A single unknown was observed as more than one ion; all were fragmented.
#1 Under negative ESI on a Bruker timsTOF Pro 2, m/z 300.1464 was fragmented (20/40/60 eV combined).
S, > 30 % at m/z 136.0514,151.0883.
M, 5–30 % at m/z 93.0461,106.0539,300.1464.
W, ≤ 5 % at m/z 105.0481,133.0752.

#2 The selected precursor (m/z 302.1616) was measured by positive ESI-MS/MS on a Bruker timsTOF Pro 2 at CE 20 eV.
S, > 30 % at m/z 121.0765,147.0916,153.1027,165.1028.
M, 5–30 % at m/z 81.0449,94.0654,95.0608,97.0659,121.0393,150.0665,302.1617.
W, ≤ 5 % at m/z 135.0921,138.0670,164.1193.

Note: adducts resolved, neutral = 301.1537 from 300.1464 as [M-H]-; 301.1543 from 302.1616 as [M+H]+.
Based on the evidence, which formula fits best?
C15H19N5O2
Top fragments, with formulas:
from the [M+H]+ precursor, 165.1028 C9H13N2O+, 153.1027 C8H13N2O+, 150.0665 C7H8N3O+, 147.0916 C9H11N2+, 121.0765 C7H9N2+
State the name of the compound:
4-methyl-N-{[(2R,3S)-2-(1H-pyrazol-4-yl)oxan-3-yl]methyl}pyrimidine-5-carboxamide
Resolved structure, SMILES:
Cc1ncncc1C(=O)NCC1CCCOC1c1cn[nH]c1
